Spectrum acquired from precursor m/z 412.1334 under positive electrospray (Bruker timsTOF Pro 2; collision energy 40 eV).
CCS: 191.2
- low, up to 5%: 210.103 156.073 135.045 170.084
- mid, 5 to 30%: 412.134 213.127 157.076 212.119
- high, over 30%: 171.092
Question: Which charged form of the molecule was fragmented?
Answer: [M+H]+
Question: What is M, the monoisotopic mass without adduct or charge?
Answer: 411.1253
Question: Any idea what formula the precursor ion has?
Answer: C21H22N3O4S+
Question: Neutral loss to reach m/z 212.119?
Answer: C8H8O4S
Question: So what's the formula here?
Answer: C21H21N3O4S
Question: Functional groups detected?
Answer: ester; methoxy; sulfonamide; benzene ring; pyridine; piperazine
Question: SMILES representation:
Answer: COC(=O)c1cccc(S(=O)(=O)N2CCN(c3cncc4ccccc34)CC2)c1
